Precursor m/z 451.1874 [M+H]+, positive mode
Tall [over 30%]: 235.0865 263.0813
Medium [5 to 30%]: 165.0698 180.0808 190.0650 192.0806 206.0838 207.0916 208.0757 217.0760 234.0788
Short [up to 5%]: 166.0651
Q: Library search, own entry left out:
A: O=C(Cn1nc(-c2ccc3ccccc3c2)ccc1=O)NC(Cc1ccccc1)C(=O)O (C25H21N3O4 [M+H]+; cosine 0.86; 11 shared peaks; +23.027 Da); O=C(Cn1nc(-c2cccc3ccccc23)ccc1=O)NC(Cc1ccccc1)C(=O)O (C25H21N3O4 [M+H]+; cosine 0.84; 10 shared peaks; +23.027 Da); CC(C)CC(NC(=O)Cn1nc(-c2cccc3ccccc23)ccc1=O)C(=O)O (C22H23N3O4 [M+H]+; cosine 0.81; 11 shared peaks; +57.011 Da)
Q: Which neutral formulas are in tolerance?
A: C12H25F3N8O7 (+0.7 ppm), C26H22N6O2 (-0.7 ppm), C13H29F3N8O2S2 (-1.3 ppm), C26H24F6 (+4.2 ppm); 115 CHNOPSFCl formulas within 5 ppm
Q: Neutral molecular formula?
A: C26H22N6O2
Q: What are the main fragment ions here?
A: 263.0813 C16H11N2O2+; 235.0865 C15H11N2O+; 207.0916 C14H11N2+
Q: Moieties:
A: amide, nitrile, benzene ring, pyridine, piperazine
Q: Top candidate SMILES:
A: N#Cc1cccnc1N1CCN(C(=O)c2cccc(Cc3n[nH]c(=O)c4ccccc34)c2)CC1
Q: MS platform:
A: Orbitrap ID-X
Q: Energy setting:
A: 60% (normalized)
